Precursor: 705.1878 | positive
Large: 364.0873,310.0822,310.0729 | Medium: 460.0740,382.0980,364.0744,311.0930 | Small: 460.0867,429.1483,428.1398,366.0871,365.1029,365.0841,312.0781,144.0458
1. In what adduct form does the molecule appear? [2M+Na]+
2. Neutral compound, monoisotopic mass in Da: 341.0987
3. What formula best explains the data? C15H14F3N3O3
4. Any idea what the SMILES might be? COC(=O)c1cc(C(=O)N(C)CC(F)(F)F)n(-c2ccccc2)n1
5. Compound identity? methyl 5-[methyl(2,2,2-trifluoroethyl)carbamoyl]-1-phenyl-1H-pyrazole-3-carboxylate
6. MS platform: Bruker timsTOF Pro 2
7. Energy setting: 60 eV
8. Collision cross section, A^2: 242.1
